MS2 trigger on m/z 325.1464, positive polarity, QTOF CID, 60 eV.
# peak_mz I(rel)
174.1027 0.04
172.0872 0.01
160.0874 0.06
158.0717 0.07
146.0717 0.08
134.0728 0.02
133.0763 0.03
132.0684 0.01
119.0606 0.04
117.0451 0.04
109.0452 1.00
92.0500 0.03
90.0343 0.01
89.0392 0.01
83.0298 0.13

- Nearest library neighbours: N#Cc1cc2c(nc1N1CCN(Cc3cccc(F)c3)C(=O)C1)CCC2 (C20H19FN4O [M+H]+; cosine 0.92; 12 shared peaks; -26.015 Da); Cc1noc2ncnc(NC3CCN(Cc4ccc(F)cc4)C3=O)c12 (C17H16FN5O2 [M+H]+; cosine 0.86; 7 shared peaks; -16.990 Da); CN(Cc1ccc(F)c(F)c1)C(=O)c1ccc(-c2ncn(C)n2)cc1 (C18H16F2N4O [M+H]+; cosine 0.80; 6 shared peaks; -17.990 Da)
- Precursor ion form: [M+H]+
- Which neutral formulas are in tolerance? C18H17FN4O (+1.5 ppm), C15H18F2N4O2 (-2.0 ppm), C17H21FO5 (+5.6 ppm), C13H26ClN2O3P (+6.7 ppm), C8H21ClN10S (+9.7 ppm); 46 CHNOPSFCl formulas within 10 ppm
- Chemical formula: C18H17FN4O
- Key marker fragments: 109.0452 = fluorobenzyl
- Structure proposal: N#Cc1c(C)ccnc1N1CCN(Cc2cccc(F)c2)C(=O)C1
